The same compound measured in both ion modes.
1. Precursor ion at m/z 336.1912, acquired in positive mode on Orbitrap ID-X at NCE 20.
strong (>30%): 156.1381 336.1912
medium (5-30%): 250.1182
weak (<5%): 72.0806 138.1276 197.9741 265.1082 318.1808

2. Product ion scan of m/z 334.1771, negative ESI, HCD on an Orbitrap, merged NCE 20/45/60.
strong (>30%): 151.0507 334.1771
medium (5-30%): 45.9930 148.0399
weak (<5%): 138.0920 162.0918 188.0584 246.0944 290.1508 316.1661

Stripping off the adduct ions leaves 335.1839 from 336.1912 as [M+H]+; 335.1844 from 334.1771 as [M-H]-.
So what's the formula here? C17H25N3O4. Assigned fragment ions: from the [M-H]- precursor, 316.1661 C17H22N3O3-; 151.0507 C7H7N2O2-; 148.0399 C8H6NO2-; 138.0920 C8H12NO-; 45.9930 NO2-. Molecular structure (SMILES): c1([N+](=O)[O-])cccc(NC(=O)C(C)N2CCCC(C(C)O)C2)c1C.
